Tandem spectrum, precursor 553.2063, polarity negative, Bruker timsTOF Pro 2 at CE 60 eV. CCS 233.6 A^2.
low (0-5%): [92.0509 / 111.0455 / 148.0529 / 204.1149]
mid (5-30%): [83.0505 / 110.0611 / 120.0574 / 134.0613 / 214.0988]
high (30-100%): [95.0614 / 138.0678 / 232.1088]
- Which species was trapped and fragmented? [2M-H]-
- Exact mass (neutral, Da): 277.1063
- Formula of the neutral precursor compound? C13H15N3O4
- Identify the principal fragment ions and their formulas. 232.1088 C12H14N3O2-, 214.0988 C12H12N3O-, 138.0678 C6H8N3O-, 120.0574 C6H6N3-, 110.0611 C6H8NO-, 95.0614 C5H7N2-, 83.0505 C5H7O-
- Annotated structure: CCc1cc(C(=O)NCc2cc(C)c(C(=O)O)o2)n[nH]1
